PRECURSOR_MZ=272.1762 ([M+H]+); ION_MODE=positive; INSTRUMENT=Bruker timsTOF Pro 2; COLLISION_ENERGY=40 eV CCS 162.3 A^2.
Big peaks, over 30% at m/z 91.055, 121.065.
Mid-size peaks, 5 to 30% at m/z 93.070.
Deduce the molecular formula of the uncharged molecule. C16H21N3O. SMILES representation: COc1ccccc1CN1CCC(c2ccn[nH]2)CC1.
